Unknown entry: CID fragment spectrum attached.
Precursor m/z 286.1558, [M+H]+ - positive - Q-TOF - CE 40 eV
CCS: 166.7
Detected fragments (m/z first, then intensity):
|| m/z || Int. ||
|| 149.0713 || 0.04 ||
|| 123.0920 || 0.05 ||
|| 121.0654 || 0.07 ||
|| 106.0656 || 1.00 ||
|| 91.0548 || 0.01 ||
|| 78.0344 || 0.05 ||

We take [M+H]+, so the intact neutral weighs 286.1558 - 1.0073 = 285.1485 Da.
21 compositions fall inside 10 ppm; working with C16H19N3O2 (+2.8 ppm; RDBE 9).
Main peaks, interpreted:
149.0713 C8H9N2O+, loss of C8H11NO
123.0920 C7H11N2+, loss of C9H9NO2
121.0654 C8H9O+, loss of C8H11N3O
106.0656 C7H8N+, loss of C9H12N2O2
78.0344 C5H4N+, loss of C11H16N2O2
Structural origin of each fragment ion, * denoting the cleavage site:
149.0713 *C(=O)NC(C)c1ccccn1
123.0920 *NC(C)c1ccccn1
121.0654 *Cc1cccc(OC)c1
106.0656 *C(C)c1ccccn1
What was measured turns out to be COc1cccc(CNC(=O)NC(C)c2ccccn2)c1, i.e. C16H19N3O2.
